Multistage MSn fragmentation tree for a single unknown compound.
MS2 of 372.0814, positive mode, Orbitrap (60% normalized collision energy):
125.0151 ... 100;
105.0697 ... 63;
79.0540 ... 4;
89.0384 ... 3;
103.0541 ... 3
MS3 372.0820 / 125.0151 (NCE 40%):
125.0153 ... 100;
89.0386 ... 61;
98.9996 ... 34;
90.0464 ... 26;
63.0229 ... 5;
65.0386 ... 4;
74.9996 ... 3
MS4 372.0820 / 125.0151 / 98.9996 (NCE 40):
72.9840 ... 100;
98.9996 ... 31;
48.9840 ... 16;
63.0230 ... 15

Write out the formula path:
C20H19ClNO2S+, minus C13H13NO2S gives C7H6Cl+, minus C2H2 gives C5H4Cl+
ADDUCT	[M+H]+
FORMULA	C20H18ClNO2S
SMILES	CC(NC(=O)c1sccc1OCc1ccc(Cl)cc1)c1ccccc1
